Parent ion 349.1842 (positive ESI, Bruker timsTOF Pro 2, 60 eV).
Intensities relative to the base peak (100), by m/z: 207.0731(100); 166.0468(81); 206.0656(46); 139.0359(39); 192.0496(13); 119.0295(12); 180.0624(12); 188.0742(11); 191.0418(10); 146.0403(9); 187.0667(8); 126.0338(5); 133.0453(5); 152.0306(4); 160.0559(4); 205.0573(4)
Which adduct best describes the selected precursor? [M+H]+. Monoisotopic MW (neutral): 348.1762. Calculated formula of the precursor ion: C18H23F2N4O+. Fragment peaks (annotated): 207.0731 C11H9F2N2+; 206.0656 C11H8F2N2+; 205.0573 C11H7F2N2+; 192.0496 C10H6F2N2+; 191.0418 C10H5F2N2+; 188.0742 C11H9FN2+; 187.0667 C11H8FN2+; 152.0306 C8H4F2N+. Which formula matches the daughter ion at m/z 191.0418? C10H5F2N2+. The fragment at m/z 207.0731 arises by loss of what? C7H14N2O. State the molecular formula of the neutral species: C18H22F2N4O. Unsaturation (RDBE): 9. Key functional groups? urea; benzene ring; imidazole; aryl fluoride. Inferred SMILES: Cn1ccnc1C(NC(=O)NCC1CCCC1)c1ccc(F)c(F)c1.
